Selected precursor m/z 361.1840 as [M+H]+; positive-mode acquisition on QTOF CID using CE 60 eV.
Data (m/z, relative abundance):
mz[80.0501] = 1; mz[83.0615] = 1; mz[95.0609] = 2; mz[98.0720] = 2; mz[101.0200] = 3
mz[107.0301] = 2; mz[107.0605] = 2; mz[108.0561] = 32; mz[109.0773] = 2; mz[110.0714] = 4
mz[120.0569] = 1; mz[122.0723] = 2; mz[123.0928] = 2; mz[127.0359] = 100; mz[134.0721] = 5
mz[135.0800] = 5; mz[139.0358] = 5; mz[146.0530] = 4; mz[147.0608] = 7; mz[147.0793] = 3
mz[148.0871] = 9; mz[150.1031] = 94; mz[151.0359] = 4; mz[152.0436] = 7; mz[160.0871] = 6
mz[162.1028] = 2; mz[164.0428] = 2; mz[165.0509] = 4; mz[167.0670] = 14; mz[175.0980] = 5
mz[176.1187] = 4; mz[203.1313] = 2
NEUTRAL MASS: 360.1762
PRECURSOR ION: C19H23F2N4O+
FRAGMENTS: 167.0670 C10H9F2+, 150.1031 C8H12N3+, 148.0871 C8H10N3+, 127.0359 C7H5F2+, 108.0561 C5H6N3+
FORMULA: C19H22F2N4O
RDBE: 10
GROUPS: lactam; secondary amine; benzene ring; pyrazole; aryl fluoride
NAME: 3-{[3-(3,5-difluorophenyl)cyclobutyl]amino}-1-(1-methyl-1H-pyrazol-3-yl)piperidin-2-one
SMILES: Cn1ccc(N2CCCC(NC3CC(c4cc(F)cc(F)c4)C3)C2=O)n1
